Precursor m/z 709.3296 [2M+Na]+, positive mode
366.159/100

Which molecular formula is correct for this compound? C19H22FN3O2. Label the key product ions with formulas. 366.159 C19H22FN3NaO2+. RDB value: 10. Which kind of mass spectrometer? Bruker timsTOF Pro 2. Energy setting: 40 eV. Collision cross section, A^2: 252.8.
